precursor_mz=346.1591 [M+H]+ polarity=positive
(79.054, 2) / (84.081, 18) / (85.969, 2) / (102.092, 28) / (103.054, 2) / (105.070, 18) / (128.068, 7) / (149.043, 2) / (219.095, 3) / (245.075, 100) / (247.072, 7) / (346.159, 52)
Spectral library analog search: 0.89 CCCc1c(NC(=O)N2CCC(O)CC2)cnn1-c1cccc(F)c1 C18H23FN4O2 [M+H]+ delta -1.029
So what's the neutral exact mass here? 345.1511
Possible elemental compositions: C16H17F2N7 (+1.4 ppm), C18H23N3O2S (+2.1 ppm), C13H23F4N3OS (+5.9 ppm), C11H24FN3O8 (-8.5 ppm), C14H27Cl2F2N3 (-9.2 ppm); 59 CHNOPSFCl formulas within 10 ppm
MolecularFormula: C18H23N3O2S
Which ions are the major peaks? 245.075 C13H13N2OS+, 219.095 C12H15N2S+, 105.070 C8H9+, 102.092 C5H12NO+, 84.081 C5H10N+
Which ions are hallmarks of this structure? 84.081 = tetrahydropyridinium (piperidine type)
Any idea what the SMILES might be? Cc1cccc(Cc2sc(NC(=O)N3CCC(O)CC3)nc2C)c1
MS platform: Bruker timsTOF Pro 2
Energy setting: 20/40/60 eV combined
CCS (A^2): 191.9
